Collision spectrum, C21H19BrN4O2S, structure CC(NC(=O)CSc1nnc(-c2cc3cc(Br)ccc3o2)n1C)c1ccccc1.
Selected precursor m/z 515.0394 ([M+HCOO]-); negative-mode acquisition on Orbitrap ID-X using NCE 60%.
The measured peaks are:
<pre>
(307.9475, 100)
(275.9755, 45)
(55.0295, 41)
(44.9976, 40)
(78.9180, 29)
(57.9750, 25)
(264.9183, 7)
(72.9746, 6)
</pre>
